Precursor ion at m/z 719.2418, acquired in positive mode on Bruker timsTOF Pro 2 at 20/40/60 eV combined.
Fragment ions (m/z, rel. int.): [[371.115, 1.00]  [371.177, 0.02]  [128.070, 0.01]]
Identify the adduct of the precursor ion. [2M+Na]+
Monoisotopic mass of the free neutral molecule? 348.1256
Can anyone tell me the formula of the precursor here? C32H40N8NaO6S2+
Neutral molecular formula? C16H20N4O3S
Anyone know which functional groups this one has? lactam; sulfonamide; benzene ring; pyrazole
What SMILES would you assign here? CCCc1ccc(S(=O)(=O)Nc2cc3n(n2)CCN(C)C3=O)cc1
